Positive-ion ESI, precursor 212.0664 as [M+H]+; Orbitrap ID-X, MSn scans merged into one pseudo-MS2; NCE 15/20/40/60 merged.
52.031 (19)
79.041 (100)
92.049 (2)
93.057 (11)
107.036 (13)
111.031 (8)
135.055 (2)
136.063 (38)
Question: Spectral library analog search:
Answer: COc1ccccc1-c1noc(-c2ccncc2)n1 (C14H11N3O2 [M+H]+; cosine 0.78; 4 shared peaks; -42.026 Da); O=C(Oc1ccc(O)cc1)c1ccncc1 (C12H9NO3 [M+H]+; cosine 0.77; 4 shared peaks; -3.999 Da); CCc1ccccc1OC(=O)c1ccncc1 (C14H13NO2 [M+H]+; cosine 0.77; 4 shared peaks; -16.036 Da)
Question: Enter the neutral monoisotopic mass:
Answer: 211.0593
Question: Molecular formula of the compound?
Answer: C8H9N3O4
Question: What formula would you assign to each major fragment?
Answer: 136.063 C7H8N2O+; 107.036 C6H5NO+; 79.041 C5H5N+
Question: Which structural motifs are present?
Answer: amide; nitro; pyridine
Question: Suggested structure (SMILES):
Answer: O=C(NCCO[N+](=O)[O-])c1cccnc1
Question: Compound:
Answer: Nicorandil
